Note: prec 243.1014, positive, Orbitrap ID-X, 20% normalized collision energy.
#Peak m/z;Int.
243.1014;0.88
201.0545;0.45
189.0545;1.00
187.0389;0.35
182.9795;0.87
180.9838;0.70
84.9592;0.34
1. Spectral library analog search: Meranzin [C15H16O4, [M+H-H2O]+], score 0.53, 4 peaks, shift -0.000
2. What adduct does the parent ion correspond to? [M+H-H2O]+
3. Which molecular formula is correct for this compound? C15H16O4
4. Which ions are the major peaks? 201.0545 C12H9O3+; 189.0545 C11H9O3+; 187.0389 C11H7O3+
5. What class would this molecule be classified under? Phenylpropanoids and polyketides / Coumarins and derivatives
6. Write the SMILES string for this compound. COc1ccc2ccc(=O)oc2c1CC(=O)C(C)C
7. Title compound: Isomeranzin
8. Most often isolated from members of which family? Rutaceae
